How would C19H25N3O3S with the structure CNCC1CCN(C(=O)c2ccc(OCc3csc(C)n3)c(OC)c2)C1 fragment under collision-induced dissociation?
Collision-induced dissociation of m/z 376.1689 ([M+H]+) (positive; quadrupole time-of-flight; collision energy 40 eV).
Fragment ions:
112.0224(100) C5H6NS+; 262.0540(22) C13H12NO3S+; 247.0302(7); 70.9963(5); 151.0399(3) C8H7O3+
234.0593(3) C12H12NO2S+; 219.0359(3) C11H9NO2S+; 163.0404(3) C9H7O3+
